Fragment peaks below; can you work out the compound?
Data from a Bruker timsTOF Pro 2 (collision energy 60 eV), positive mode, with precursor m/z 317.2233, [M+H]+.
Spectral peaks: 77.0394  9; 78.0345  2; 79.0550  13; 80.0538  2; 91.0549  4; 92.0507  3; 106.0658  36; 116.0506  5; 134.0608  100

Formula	C19H28N2O2
Groups	amide; alcohol; tertiary amine; benzene ring; pyrrolidine
Smiles	C(c1cccc(C(N)=O)c1)N1CCCC1C1CCCCC1(C)O
